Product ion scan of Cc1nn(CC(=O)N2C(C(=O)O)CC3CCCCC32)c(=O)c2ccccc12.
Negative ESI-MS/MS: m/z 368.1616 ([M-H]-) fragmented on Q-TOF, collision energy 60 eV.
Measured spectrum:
pic 131.0381 / 0.05
pic 144.0449 / 0.06 (C9H6NO-)
pic 159.0557 / 0.15 (C9H7N2O-)
pic 168.1040 / 1.00 (C9H14NO2-)
pic 169.1003 / 0.03
Collision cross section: 197.8
